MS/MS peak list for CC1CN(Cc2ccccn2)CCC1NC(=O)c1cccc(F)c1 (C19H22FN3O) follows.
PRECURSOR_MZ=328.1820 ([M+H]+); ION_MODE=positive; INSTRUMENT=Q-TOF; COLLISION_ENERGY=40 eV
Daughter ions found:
{"moz": [82.067, 92.051, 93.058, 94.066, 96.082, 97.090, 110.098, 121.077, 123.025, 158.097, 187.124, 189.140, 206.099, 220.114, 328.182],
 "relInt": [22, 29, 15, 12, 23, 46, 13, 96, 66, 11, 15, 100, 51, 9, 12],
 "ann": ["C5H8N+", "", "", "", "C6H10N+", "C6H11N+", "C7H12N+", "", "C7H4FO+", "", "", "", "C12H13FNO+", "C13H15FNO+", "C19H23FN3O+"]}
